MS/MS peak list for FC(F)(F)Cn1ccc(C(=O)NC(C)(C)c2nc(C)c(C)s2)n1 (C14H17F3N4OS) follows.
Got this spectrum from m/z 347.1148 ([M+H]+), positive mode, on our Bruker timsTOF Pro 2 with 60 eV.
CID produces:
mz: 177.027, int: 4 / mz: 154.069, int: 100 / mz: 126.038, int: 5 / mz: 114.038, int: 16 / mz: 87.027, int: 36 / mz: 85.011, int: 4
